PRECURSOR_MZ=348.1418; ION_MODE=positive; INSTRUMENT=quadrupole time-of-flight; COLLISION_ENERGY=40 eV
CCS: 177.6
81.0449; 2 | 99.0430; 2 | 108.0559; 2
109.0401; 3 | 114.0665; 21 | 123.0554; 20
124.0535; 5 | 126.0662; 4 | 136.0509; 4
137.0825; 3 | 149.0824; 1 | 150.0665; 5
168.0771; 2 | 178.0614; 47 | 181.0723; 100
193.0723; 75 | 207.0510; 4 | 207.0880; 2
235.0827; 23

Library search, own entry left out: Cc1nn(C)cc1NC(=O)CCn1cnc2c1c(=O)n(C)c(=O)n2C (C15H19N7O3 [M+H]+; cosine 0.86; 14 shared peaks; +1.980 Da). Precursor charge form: [M+H]+. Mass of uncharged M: 347.1342. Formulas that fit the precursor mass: C14H17N7O4 (+0.9 ppm), C13H21F4NO5 (-3.1 ppm), C14H25F4NS2 (-5.6 ppm), C15H26NO4PS (+7.2 ppm); 66 CHNOPSFCl formulas within 10 ppm. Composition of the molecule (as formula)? C14H17N7O4. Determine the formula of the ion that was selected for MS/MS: C14H18N7O4+. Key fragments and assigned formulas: 235.0827 C10H11N4O3+; 193.0723 C8H9N4O2+; 181.0723 C7H9N4O2+; 178.0614 C8H8N3O2+; 114.0665 C4H8N3O+. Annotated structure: COc1cc(NC(=O)CCn2cnc3c2c(=O)n(C)c(=O)n3C)n[nH]1.
